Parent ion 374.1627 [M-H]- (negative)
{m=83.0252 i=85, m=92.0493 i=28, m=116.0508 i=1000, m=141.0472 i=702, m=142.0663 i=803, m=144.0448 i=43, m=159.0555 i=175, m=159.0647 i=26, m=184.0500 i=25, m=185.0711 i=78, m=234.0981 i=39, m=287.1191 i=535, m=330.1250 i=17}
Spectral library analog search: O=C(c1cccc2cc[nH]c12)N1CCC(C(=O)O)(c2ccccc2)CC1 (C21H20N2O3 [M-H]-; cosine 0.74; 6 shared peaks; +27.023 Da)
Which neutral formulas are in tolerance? C13H23ClFN9O (+0.4 ppm), C21H21N5O2 (+1.2 ppm), C13H25N7O4S (+2.9 ppm), C20H25NO6 (+4.8 ppm), C12H28F2N5O2PS (+8.1 ppm); 70 CHNOPSFCl formulas within 10 ppm
Molecular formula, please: C21H21N5O2
Which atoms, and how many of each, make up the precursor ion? C21H20N5O2-
Formula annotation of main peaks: 185.0711 C11H9N2O-; 142.0663 C10H8N-; 116.0508 C8H6N-
Annotation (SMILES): CC(NC(=O)c1ccc2c(c1)CCC2)c1ccc(-n2cc(C(N)=O)nn2)cc1
Which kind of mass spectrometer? Bruker timsTOF Pro 2
Which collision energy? 60 eV
Collision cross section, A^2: 207.0
